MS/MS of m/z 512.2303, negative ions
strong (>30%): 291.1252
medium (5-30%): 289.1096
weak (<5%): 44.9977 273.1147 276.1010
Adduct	[M+HCOO]-
Formula	C28H29N5O2
Precursor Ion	C29H30N5O4-
Groups	amide; methoxy; benzene ring; pyridine; indole; pyrazole
Smiles	Cc1c(CCC(=O)NCCc2c[nH]c3ccccc23)c(OC)nc2c1c(C)nn2-c1ccccc1
Name	N-[2-(1H-INDOL-3-YL)ETHYL]-3-{6-METHOXY-3,4-DIMETHYL-1-PHENYL-1H-PYRAZOLO[3,4-B]PYRIDIN-5-YL}PROPANAMIDE
Instrument	Orbitrap ID-X
Collision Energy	NCE 60
